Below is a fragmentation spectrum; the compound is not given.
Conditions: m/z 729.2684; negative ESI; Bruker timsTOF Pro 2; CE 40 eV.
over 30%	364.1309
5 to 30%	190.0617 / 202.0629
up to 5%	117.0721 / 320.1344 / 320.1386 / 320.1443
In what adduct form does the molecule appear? [2M-H]-
Anyone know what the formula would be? C20H19N3O4
Canonical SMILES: Cn1c(=O)[nH]c2ccc(C(=O)N3CC(C(=O)O)C(c4ccccc4)C3)cc21
